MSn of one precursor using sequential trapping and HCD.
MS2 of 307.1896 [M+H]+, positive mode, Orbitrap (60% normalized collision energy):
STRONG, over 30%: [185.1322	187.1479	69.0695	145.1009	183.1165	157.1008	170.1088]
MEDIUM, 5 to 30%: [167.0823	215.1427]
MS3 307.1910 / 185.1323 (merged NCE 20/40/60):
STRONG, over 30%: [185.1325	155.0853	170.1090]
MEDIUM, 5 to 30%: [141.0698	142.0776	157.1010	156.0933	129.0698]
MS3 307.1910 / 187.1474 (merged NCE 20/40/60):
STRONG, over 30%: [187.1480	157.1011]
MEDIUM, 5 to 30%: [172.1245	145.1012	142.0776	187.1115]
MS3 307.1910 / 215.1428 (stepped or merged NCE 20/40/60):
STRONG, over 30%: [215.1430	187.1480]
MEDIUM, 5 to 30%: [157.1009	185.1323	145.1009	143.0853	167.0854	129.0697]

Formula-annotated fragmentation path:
C18H27O4+, minus C4H10O4 gives C14H17+
C18H27O4+, minus C4H8O4 gives C14H19+
C18H27O4+, minus C3H8O3 gives C15H19O+
Question: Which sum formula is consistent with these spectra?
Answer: C18H26O4
Question: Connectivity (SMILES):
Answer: C123COCC1CCCC2C(C)(CCC(=O)OC)C(C)=CC3=O
